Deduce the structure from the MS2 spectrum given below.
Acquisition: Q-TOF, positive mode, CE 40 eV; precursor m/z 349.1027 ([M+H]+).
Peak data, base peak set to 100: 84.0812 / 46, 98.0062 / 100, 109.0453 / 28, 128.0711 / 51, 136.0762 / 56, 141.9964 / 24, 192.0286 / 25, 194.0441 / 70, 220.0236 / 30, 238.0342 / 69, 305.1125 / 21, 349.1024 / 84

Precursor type [M+H]+; M(neutral) = 349.1027 - 1.0073 = 348.0954 Da.
10 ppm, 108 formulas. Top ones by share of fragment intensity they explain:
C14H18F2N2O4S -0.3 ppm, 90%
C8H19F2N6O3PS +2.6 ppm, 100%
C17H17FN2O3S +3.0 ppm, 100%
Tied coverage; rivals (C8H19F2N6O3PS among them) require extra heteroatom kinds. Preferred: C17H17FN2O3S, +3.0 ppm, RDBE 10.
Here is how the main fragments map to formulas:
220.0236 C11H7FNOS+, loss of C6H11NO2
194.0441 C10H9FNS+, loss of C7H9NO3
128.0711 C6H10NO2+, loss of C11H8FNOS
98.0062 C4H4NS+, loss of C13H14FNO3
84.0812 C5H10N+, loss of C12H8FNO3S; tetrahydropyridinium (piperidine type)
Answer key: (2R)-1-{2-[(4-fluorophenyl)methyl]-1,3-thiazole-5-carbonyl}piperidine-2-carboxylic acid (C17H17FN2O3S); SMILES O=C(O)C1CCCCN1C(=O)c1cnc(Cc2ccc(F)cc2)s1
Closely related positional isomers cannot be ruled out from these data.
